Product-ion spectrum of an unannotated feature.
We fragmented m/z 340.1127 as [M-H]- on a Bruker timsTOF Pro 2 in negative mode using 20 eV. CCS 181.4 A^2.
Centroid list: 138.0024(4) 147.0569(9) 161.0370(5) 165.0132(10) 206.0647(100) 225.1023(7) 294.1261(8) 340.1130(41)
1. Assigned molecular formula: C18H19N3O2S
2. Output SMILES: Cc1cccc(NC(=O)C2CSCN2C(=O)c2ccncc2)c1C
